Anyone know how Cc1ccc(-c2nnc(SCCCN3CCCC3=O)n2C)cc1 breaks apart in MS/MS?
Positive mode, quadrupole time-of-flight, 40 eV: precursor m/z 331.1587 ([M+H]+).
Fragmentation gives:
# s above 30% of base peak
126.092 [C7H12NO+]	98.061 [C5H8NO+]
# m 5-30%
70.066 [C4H8N+]
